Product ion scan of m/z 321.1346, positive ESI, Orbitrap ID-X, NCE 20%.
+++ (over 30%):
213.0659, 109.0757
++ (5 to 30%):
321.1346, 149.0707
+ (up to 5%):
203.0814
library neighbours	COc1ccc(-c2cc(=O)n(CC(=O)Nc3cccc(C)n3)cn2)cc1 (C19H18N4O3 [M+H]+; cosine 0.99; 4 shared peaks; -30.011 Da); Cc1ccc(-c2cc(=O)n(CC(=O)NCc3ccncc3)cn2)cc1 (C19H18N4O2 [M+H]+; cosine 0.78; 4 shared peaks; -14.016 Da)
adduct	[M+H]+
neutral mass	320.1273
formula	C18H16N4O2
smiles	Cc1cccnc1NC(=O)Cn1cnc(-c2ccccc2)cc1=O
